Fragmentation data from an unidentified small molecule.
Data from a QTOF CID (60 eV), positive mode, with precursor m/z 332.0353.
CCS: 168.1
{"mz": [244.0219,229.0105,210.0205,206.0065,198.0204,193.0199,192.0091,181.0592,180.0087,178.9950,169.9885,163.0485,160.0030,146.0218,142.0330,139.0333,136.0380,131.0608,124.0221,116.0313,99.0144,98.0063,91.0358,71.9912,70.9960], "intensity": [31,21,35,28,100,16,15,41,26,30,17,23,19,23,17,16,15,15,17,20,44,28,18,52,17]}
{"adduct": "[M+H]+", "neutral_mass": "331.0272", "precursor_ion": "C9H13F3N3O3S2+", "fragments": "229.0105 C8H9N2O2S2+, 136.0380 C5H5F3N+, 98.0063 C4H4NS+, 91.0358 C4H5F2+", "formula": "C9H12F3N3O3S2", "rdbe": "4", "groups": "alcohol; aniline nitrogen; sulfonamide; pyrrolidine; thiazole; trifluoromethyl", "smiles": "Cc1nc(N2CCC(O)(C(F)(F)F)C2)sc1S(N)(=O)=O"}
